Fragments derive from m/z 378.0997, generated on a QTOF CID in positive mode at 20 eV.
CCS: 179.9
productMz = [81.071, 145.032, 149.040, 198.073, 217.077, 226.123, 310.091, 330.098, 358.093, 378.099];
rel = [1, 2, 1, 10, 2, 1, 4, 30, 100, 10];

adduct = [M+H]+
formula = C16H18F3NO4S
smiles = CC(Oc1ccccc1C(F)(F)F)C(=O)N1CC(C2CS(=O)(=O)C2)C1
